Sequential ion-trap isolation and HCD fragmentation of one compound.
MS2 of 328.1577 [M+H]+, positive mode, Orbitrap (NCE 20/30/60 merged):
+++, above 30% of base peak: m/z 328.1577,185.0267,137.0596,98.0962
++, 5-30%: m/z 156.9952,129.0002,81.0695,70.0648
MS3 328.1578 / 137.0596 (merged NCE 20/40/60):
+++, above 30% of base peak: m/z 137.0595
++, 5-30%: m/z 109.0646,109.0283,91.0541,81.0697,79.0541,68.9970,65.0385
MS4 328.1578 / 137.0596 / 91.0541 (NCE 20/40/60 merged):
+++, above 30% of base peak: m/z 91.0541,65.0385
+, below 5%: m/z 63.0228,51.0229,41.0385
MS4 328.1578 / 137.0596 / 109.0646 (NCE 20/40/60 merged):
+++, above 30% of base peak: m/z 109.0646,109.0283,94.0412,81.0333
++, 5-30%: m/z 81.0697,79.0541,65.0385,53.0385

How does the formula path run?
C16H26NO4S+, minus C8H17NO2S gives C8H9O2+, minus CH2O2 gives C7H7+
C16H26NO4S+, minus C8H17NO2S gives C8H9O2+, minus CO gives C7H9O+
Q: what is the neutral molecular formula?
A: C16H25NO4S
Q: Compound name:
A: 1-(2,5-diethoxyphenyl)sulfonylazepane
Q: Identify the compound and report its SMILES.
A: CCOc1ccc(OCC)c(S(=O)(=O)N2CCCCCC2)c1
